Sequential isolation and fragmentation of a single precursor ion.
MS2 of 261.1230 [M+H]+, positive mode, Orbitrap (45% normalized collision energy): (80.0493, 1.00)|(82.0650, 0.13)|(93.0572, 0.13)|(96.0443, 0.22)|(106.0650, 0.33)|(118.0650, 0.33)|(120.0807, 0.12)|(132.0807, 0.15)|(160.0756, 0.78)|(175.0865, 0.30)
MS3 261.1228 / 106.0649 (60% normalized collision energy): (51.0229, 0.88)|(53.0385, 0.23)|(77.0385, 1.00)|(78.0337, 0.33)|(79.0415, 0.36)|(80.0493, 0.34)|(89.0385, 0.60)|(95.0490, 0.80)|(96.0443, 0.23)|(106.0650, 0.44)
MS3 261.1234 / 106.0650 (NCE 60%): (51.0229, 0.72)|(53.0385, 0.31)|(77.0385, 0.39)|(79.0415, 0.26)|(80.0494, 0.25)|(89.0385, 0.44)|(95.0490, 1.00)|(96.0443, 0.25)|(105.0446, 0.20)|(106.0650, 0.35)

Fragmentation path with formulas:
C14H17N2O3+, minus C7H9NO3 gives C7H8N+
C14H17N2O3+, minus C7H9NO3 gives C7H8N+
Q: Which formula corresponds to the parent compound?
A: C14H16N2O3
Q: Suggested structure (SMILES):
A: O=C(O)C1CCC(=O)N(C2CC2)C1c1ccncc1
Q: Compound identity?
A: rac-(2R,3R)-1-cyclopropyl-6-oxo-2-(pyridin-4-yl)piperidine-3-carboxylic acid
